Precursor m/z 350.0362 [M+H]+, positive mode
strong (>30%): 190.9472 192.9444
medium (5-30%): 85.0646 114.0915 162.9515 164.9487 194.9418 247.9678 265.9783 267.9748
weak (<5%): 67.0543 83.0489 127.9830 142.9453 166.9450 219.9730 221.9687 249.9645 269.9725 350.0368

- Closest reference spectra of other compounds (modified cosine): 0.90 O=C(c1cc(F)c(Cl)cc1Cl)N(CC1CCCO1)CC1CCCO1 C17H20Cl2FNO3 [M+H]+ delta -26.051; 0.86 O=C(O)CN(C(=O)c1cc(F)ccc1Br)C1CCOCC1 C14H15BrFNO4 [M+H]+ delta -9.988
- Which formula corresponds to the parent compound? C14H14Cl2FNO4
- Calc. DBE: 7
- Substructure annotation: carboxylic acid, amide, benzene ring, aryl fluoride, aryl chloride
- Suggested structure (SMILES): O=C(O)CN(C(=O)c1cc(F)c(Cl)cc1Cl)C1CCOCC1
- Which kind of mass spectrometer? Bruker timsTOF Pro 2
- Energy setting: stepped 20/40/60 eV
- CCS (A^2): 169.5
